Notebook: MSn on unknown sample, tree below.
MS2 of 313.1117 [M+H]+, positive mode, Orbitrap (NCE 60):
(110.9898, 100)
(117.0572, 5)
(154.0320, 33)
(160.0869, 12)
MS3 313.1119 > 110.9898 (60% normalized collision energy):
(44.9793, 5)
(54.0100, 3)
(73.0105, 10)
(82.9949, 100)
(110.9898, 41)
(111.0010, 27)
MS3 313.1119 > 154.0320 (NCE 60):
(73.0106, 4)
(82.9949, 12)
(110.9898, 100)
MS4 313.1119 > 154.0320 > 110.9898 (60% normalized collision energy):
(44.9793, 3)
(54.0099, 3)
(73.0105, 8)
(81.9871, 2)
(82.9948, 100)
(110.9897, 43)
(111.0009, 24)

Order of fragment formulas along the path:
C16H17N4OS+ -(C11H14N4)-> C5H3OS+
C16H17N4OS+ -(C9H9N3)-> C7H8NOS+ -(C2H5N)-> C5H3OS+
{"formula": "C16H16N4OS", "smiles": "Cc1cc(-c2cccnc2)nn1CCNC(=O)c1ccsc1"}
